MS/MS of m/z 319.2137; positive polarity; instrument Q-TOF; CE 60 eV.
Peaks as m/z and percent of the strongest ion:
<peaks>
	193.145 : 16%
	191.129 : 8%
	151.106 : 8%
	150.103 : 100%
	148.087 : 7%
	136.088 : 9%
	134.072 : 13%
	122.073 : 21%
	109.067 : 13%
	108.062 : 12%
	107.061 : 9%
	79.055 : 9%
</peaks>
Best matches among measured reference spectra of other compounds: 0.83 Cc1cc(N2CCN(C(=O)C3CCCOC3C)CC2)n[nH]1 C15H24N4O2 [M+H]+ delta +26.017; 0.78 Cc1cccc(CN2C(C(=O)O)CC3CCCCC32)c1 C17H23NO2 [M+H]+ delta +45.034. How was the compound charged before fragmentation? [M+H]+. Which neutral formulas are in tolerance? C17H26N4O2 (+2.7 ppm), C16H31ClN2O2 (-3.1 ppm), C17H34OS2 (+4.1 ppm), C12H26F4N4O (+6.8 ppm); 14 CHNOPSFCl formulas within 10 ppm. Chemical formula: C17H26N4O2. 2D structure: CC1OCCCC1C(=O)N1CCN(c2cc(C3CC3)n[nH]2)CC1.
